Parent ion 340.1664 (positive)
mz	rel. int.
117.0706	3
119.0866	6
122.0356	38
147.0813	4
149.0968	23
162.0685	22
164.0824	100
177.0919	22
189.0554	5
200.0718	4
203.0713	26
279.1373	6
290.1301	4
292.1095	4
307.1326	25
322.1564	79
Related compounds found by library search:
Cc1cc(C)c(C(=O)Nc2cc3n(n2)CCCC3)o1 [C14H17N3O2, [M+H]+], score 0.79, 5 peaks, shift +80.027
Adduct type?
[M+H]+
What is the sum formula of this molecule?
C19H21N3O3
What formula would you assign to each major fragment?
322.1564 C19H20N3O2+; 307.1326 C18H17N3O2+; 203.0713 C12H11O3+; 164.0824 C8H10N3O+; 122.0356 C5H4N3O+
Which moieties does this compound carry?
amide, methoxy, benzene ring, furan, pyrazole
What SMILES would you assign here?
COc1cc(C)cc2c(C)c(C(=O)Nc3cc4n(n3)CCCC4)oc12
Instrument:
Bruker timsTOF Pro 2
Energy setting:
40 eV
Collision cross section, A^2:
187.6
